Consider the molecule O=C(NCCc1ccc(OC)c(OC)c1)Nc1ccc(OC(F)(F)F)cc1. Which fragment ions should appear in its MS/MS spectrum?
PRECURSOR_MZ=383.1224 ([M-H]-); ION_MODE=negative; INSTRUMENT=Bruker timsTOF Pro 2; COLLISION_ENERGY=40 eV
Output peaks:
over 30%: 84.9908, 176.0323
5 to 30%: 110.0430
up to 5%: 107.0382
CCS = 187.3
